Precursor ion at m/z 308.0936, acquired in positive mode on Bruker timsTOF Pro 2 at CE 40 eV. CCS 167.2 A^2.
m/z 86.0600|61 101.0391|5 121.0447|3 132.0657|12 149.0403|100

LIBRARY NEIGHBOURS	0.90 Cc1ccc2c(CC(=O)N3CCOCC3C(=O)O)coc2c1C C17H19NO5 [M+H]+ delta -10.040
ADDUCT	[M+H]+
FORMULA	C15H14FNO5
FRAGMENTS	149.0403 C9H6FO+, 132.0657 C5H10NO3+, 121.0447 C8H6F+, 101.0391 C8H5+, 86.0600 C4H8NO+
GROUPS	carboxylic acid, amide, benzene ring, morpholine, furan, aryl fluoride
SMILES	O=C(O)C1COCCN1C(=O)Cc1coc2cc(F)ccc12
